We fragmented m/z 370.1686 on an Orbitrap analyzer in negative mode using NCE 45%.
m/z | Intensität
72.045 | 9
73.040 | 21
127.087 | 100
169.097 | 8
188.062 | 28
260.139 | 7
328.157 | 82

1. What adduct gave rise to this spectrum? [M-H]-
2. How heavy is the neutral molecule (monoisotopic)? 371.1758
3. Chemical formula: C19H22FN5O2
4. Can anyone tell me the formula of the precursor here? C19H21FN5O2-
5. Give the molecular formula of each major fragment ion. 328.157 C17H19FN5O-, 73.040 C2H5N2O-
6. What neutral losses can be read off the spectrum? C2H2O (ketene) to 328.157
7. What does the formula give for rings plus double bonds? 11
8. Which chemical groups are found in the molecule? amide; benzene ring; piperidine; aryl fluoride
9. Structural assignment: C1CN(c2ccc(-c3cccc(F)c3)nn2)CCC1NC(=O)CNC(C)=O
